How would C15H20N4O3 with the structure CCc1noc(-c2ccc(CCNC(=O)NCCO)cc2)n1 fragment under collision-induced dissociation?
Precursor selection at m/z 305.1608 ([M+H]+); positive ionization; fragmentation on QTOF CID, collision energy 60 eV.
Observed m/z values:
# mass/charge	RelativeIntensity	assignment
77.039	33	C6H5+
90.047	18	C7H6+
91.055	19	C7H7+
103.055	100	C8H7+
118.041	17
118.065	21	C8H8N+
131.050	32	C9H7O+
174.056	13
CCS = 165.6
